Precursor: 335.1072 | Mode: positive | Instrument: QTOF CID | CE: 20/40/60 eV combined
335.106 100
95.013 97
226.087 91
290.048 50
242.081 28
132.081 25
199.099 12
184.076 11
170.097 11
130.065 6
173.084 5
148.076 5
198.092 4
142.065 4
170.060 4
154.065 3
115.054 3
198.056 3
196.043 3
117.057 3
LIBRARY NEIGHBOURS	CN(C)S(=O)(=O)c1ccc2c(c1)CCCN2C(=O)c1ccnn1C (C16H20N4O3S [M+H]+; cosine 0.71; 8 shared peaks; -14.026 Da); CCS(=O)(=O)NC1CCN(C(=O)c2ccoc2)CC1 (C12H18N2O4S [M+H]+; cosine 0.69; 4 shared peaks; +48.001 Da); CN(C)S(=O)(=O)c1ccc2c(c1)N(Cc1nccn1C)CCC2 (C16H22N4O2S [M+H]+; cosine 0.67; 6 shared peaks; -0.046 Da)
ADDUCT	[M+H]+
NEUTRAL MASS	334.0987
CANDIDATE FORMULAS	C10H17F3N2O7 (+3.4 ppm), C16H18N2O4S (+3.6 ppm), C18H19ClO4 (+8.2 ppm), C15H17F3O5 (-8.6 ppm); 89 CHNOPSFCl formulas within 10 ppm
FORMULA	C16H18N2O4S
FRAGMENTS	290.048 C14H12NO4S+; 226.087 C14H12NO2+; 184.076 C12H10NO+; 173.084 C11H11NO+; 170.097 C12H12N+; 132.081 C9H10N+; 130.065 C9H8N+; 95.013 C5H3O2+
NEUTRAL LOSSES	C2H7N (dimethylamine or ethylamine) to 290.048
SMILES	CN(C)S(=O)(=O)c1ccc2c(c1)CCCN2C(=O)c1ccco1
NAME	1-(furan-2-carbonyl)-N,N-dimethyl-1,2,3,4-tetrahydroquinoline-6-sulfonamide
